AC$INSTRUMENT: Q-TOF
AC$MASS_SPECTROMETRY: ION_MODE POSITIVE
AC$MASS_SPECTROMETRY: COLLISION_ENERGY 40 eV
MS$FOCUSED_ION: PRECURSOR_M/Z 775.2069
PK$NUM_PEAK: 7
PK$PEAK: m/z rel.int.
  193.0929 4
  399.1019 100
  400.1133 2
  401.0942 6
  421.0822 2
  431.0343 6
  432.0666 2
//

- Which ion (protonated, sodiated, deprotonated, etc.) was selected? [2M+Na]+
- Mass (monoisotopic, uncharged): 376.1093
- MolecularFormula: C18H20N2O5S
- RDBE: 10
